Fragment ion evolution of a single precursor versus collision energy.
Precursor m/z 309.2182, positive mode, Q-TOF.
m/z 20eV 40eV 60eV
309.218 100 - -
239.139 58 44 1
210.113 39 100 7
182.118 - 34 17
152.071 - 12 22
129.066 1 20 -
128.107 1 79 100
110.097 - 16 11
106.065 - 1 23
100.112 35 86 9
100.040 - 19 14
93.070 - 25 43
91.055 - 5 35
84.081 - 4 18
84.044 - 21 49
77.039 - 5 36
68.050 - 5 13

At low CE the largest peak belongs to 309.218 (C17H29N2O3+); by high CE, 128.107 (C7H14NO+) is largest.
{"adduct": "[M+H]+", "fragments": "239.139 C12H19N2O3+; 210.113 C11H16NO3+; 182.118 C10H16NO2+; 152.071 C8H10NO2+; 128.107 C7H14NO+; 110.097 C7H12N+; 106.065 C7H8N+; 100.112 C6H14N+", "formula": "C17H28N2O3", "smiles": "CCC(CC)N1CC(C(=O)N2C3CCC2CC(O)C3)CC1=O"}
